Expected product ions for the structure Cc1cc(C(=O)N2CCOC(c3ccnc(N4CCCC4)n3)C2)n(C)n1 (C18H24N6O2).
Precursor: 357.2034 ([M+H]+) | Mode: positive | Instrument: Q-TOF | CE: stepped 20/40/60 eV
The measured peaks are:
m/z:357.2052 intensity:100; m/z:123.0563 intensity:50; m/z:166.0987 intensity:29; m/z:192.1144 intensity:23; m/z:150.0673 intensity:9; m/z:190.0989 intensity:5; m/z:122.0724 intensity:4; m/z:108.0567 intensity:2
CCS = 188.0
